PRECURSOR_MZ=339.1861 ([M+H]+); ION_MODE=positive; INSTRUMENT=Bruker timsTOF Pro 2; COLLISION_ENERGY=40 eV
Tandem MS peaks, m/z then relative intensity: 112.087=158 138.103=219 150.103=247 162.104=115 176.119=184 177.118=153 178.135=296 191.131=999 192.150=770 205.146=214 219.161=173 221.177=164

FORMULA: C16H26N4O2S
PRECURSOR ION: C16H27N4O2S+
SMILES: C=CCCS(=O)(=O)N1CC(c2nc(C(C)C)n[nH]2)C(C2CC2)C1
NAME: 5-[(3R,4R)-1-(but-3-ene-1-sulfonyl)-4-cyclopropylpyrrolidin-3-yl]-3-(propan-2-yl)-1H-1,2,4-triazole
